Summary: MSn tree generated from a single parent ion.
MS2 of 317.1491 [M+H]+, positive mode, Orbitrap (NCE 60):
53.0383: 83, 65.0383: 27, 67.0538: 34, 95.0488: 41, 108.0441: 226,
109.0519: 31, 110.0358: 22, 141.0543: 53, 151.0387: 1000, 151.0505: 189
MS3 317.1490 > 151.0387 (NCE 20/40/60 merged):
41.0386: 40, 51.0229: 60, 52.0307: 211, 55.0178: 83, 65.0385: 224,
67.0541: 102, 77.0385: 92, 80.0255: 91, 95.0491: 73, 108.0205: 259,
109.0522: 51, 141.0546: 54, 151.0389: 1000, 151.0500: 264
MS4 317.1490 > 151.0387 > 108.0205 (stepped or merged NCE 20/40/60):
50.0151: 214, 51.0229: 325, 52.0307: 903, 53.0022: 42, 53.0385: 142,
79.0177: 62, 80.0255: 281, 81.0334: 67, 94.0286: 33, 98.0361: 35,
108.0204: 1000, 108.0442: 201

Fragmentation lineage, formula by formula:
C17H21N2O4+ -(C9H14N2O)-> C8H7O3+ -(C2H3O)-> C6H4O2+
{"formula": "C17H20N2O4", "smiles": "c1(C(=O)NN=Cc2ccc(C)o2)ccc(OC(C)C)c(OC)c1"}
